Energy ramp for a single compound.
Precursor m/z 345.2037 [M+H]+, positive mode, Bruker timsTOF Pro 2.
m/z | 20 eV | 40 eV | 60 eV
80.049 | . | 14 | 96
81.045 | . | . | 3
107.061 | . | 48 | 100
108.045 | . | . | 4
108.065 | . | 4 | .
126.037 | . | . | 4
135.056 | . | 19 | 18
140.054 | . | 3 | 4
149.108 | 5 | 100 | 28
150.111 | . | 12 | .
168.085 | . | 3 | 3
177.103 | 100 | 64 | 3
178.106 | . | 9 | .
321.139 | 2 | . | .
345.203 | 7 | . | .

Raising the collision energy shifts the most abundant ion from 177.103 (C10H13N2O+) to 107.061 (C6H7N2+).
fragments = 177.103 C10H13N2O+; 149.108 C9H13N2+; 135.056 C7H7N2O+; 107.061 C6H7N2+; 80.049 C5H6N+
formula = C17H24N6O2
smiles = CCCn1ncc(C(=O)N2CCCC(c3nc(=O)[nH][nH]3)C2)c1C1CC1
name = 5-[1-(5-cyclopropyl-1-propyl-1H-pyrazole-4-carbonyl)piperidin-3-yl]-2,3-dihydro-1H-1,2,4-triazol-3-one
